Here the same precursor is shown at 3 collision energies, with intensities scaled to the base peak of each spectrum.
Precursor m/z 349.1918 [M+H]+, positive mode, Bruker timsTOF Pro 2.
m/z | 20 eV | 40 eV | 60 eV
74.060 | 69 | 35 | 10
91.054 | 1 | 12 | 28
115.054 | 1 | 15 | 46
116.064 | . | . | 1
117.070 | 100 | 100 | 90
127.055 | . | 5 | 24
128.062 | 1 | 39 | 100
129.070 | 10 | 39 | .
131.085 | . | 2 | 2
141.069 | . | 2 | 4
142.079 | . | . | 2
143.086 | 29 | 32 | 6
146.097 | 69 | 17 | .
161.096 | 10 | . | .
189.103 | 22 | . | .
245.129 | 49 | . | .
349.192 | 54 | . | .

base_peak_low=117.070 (C9H9+); base_peak_high=128.062 (C10H8+)
fragments: 245.129 C14H17N2O2+, 189.103 C11H13N2O+, 146.097 C10H12N+, 143.086 C11H11+, 129.070 C10H9+, 128.062 C10H8+, 127.055 C10H7+, 117.070 C9H9+
formula: C22H24N2O2
smiles: O=C(NC1CCOC(c2ccccc2)C1)NC1C2Cc3ccccc3C21
